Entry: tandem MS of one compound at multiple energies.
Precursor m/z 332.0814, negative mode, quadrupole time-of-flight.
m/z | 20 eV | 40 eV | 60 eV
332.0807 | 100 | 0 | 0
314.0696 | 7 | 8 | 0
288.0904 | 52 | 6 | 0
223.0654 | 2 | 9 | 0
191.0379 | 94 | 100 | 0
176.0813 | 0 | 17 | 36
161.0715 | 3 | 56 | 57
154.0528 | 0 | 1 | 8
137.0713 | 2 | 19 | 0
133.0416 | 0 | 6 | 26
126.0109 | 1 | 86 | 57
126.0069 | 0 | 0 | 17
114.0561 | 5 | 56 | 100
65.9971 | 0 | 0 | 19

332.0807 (C16H15ClN3O3-) is most intense at low collision energy but is overtaken by 114.0561 (C5H8NO2-) at high collision energy.
1. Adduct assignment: [M-H]-
2. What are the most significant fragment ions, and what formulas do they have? 288.0904 C15H15ClN3O-; 191.0379 C10H8ClN2-; 176.0813 C9H10N3O-; 161.0715 C9H9N2O-; 133.0416 C7H5N2O-; 114.0561 C5H8NO2-; 65.9971 C3NO-
3. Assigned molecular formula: C16H16ClN3O3
4. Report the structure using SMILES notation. Cc1c(C(=O)N2CCCC2C(=O)O)cnn1-c1cccc(Cl)c1
